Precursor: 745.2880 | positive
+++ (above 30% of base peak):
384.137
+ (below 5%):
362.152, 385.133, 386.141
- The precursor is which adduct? [2M+Na]+
- Deduce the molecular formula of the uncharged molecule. C20H21F2NO3
- Anyone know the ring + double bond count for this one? 10
- Instrument: Bruker timsTOF Pro 2
- Energy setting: 20 eV
- Collision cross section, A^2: 252.5
